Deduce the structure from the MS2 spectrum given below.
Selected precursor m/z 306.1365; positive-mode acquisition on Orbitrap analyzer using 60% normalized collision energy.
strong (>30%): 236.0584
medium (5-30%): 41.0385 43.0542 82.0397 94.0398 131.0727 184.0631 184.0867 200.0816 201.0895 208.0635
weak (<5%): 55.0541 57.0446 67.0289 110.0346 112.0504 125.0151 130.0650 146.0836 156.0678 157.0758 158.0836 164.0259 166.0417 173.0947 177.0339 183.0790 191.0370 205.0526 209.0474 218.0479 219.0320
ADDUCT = [M+H]+
FORMULA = C16H20ClN3O
GROUPS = benzene ring; aryl chloride
SMILES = Cc1c(Cl)cccc1-n1ccnc(NCCC(C)C)c1=O
